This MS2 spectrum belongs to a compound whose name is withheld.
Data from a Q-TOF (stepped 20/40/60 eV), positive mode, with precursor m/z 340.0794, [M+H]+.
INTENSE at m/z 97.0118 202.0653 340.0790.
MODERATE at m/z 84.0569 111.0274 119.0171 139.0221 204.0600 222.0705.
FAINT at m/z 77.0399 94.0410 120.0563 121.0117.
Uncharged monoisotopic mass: 339.0711
Give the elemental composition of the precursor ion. C14H18N3O3S2+
Which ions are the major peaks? 202.0653 C7H12N3O2S+, 97.0118 C5H5S+, 84.0569 C3H6N3+
m/z 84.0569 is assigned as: C3H6N3+
What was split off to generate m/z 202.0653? C7H6OS
Top-ranked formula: C14H17N3O3S2
Compute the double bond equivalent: 8
Which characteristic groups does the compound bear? amide, thiophene, pyrazole
Best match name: N-[1-(1,1-dioxo-1lambda6-thiolan-3-yl)-1H-pyrazol-5-yl]-3-(thiophen-3-yl)propanamide
Any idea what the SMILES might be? C1CC(n2nccc2NC(=O)CCc2ccsc2)CS1(=O)=O
